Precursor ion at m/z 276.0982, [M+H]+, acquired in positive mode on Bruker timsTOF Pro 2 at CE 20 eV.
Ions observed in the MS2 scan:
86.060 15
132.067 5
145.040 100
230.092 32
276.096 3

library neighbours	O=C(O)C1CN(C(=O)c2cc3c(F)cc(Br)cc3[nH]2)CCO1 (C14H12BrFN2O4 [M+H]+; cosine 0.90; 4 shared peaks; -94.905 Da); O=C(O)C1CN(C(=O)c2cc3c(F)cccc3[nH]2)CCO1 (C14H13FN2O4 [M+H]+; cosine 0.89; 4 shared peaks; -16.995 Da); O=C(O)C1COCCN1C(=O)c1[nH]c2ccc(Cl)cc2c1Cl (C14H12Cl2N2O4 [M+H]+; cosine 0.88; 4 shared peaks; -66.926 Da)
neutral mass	275.0906
formula	C13H13N3O4
fragments	230.092 C12H12N3O2+; 145.040 C8H5N2O+; 132.067 C5H10NO3+; 86.060 C4H8NO+
neutral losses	CH2O2 (formic acid (or H2O + CO)) to 230.092
smiles	O=C(O)C1COCCN1C(=O)c1n[nH]c2ccccc12
